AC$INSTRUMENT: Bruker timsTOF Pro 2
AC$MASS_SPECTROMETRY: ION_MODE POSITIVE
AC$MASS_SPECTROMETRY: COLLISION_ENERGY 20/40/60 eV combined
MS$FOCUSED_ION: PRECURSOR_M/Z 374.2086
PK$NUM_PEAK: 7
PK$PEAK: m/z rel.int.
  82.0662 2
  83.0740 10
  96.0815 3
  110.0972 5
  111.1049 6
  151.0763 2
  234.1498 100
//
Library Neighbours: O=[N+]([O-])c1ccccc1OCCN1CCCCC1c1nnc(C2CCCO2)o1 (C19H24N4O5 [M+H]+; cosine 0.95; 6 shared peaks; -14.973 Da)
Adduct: [M+H]+
Neutral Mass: 373.2002
Formula: C20H27N3O4
Smiles: COc1ccccc1OCCN1CCCCC1c1nnc(C2CCCO2)o1
Name: 1-[2-(2-methoxyphenoxy)ethyl]-2-{5-[(2R)-oxolan-2-yl]-1,3,4-oxadiazol-2-yl}piperidine
